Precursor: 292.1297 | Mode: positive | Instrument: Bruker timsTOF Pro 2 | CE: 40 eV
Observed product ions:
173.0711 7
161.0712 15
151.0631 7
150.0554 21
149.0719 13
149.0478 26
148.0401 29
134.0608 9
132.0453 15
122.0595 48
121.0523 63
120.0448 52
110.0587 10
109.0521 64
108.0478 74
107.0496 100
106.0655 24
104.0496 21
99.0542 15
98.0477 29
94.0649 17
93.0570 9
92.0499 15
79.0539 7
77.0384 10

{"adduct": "[M+H]+", "neutral_mass": "291.1219", "candidate_formulas": "C14H17N3O4 (+1.8 ppm), C7H14F5N7 (-2.3 ppm), C12H19F2N3OS (+2.5 ppm), C12H22NO5P (-3.9 ppm); 24 CHNOPSFCl formulas within 10 ppm", "formula": "C14H17N3O4", "precursor_ion": "C14H18N3O4+", "name": "2-ethoxy-N-{4-[(3-methyl-1,2,4-oxadiazol-5-yl)methoxy]phenyl}acetamide", "smiles": "CCOCC(=O)Nc1ccc(OCc2nc(C)no2)cc1"}
